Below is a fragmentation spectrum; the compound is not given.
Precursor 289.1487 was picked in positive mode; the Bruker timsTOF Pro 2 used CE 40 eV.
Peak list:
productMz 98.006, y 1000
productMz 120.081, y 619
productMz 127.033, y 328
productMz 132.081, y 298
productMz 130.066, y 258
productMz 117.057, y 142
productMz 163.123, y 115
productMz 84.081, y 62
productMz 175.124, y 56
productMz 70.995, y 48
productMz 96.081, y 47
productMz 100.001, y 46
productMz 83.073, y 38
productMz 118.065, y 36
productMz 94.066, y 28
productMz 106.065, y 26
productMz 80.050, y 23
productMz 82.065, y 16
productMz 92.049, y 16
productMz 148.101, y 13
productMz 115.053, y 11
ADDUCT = [M+H]+
FORMULA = C15H20N4S
NAME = {[(2R,3S)-1-methyl-2-(pyridin-3-yl)pyrrolidin-3-yl]methyl}[(1,3-thiazol-4-yl)methyl]amine
SMILES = CN1CCC(CNCc2cscn2)C1c1cccnc1
